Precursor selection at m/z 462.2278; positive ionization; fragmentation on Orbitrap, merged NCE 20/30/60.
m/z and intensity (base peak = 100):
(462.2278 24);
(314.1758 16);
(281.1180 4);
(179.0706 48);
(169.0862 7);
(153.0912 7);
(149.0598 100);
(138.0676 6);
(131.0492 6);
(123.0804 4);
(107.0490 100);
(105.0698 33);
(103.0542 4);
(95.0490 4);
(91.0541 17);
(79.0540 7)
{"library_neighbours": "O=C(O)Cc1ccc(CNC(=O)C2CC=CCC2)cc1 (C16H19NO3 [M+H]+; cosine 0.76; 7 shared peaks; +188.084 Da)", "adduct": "[M+H]+", "formula": "C28H31NO5", "fragments": "314.1758 C19H24NO3+; 179.0706 C10H11O3+; 153.0912 C9H13O2+; 149.0598 C9H9O2+; 107.0490 C7H7O+; 105.0698 C8H9+; 91.0541 C7H7+; 79.0540 C6H7+", "rdbe": "14", "smiles": "COc1cc(C(=O)N(CCCc2ccccc2)Cc2ccc(CC(=O)O)cc2)cc(OC)c1C"}
